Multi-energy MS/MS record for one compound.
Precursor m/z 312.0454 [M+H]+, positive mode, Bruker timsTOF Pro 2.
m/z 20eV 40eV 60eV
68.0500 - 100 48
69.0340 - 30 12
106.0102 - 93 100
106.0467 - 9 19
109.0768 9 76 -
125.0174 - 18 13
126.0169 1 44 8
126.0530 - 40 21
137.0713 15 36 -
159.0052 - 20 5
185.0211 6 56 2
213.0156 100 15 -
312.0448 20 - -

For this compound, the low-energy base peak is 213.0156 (C8H9N2OS2+) and the high-energy base peak is 106.0102 (C3H2F2NO+).
Question: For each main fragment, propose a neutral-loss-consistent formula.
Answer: 213.0156 C8H9N2OS2+; 126.0530 C4H7F3N+; 126.0169 C3H3F3NO+; 106.0467 C4H6F2N+; 106.0102 C3H2F2NO+; 69.0340 C4H5O+; 68.0500 C4H6N+
Question: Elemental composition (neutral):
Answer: C10H12F3N3OS2
Question: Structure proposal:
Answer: CC(Sc1nnc(C2CC2)s1)C(=O)NCC(F)(F)F
